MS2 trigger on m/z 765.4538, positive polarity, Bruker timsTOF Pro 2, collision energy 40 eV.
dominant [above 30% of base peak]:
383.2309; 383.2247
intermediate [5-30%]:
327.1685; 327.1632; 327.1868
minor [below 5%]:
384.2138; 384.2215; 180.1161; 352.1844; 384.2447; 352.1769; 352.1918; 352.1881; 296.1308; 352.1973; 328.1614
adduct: [2M+H]+
formula: C19H26N8O
fragments: 383.2309 C19H27N8O+, 327.1685 C15H19N8O+
rdbe: 11
smiles: CN1C(=O)CC(CNc2ncnc3c2cnn3C(C)(C)C)C1c1cnn(C)c1
